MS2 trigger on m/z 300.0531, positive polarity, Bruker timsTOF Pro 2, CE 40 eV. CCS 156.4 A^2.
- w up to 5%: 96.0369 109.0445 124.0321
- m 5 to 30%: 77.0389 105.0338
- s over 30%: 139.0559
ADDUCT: [M+H]+
FORMULA: C13H14FNO2S2
SMILES: COc1ccc(CS(=O)Cc2csc(C)n2)cc1F
